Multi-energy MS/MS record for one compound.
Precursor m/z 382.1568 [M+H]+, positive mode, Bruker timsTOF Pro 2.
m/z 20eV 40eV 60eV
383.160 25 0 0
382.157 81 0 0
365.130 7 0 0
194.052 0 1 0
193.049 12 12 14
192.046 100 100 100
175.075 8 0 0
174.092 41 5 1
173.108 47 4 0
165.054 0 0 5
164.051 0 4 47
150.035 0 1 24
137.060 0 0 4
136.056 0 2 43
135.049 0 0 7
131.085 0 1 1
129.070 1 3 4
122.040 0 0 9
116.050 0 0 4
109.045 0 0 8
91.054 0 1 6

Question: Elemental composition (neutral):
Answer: C21H20FN3O3
Question: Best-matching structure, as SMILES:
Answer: O=C1CCc2cc(C(=O)NC3CCC(=O)NC3c3ccccc3)c(F)cc2N1
Question: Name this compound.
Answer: rac-7-fluoro-2-oxo-N-[(2R,3S)-6-oxo-2-phenylpiperidin-3-yl]-1,2,3,4-tetrahydroquinoline-6-carboxamide
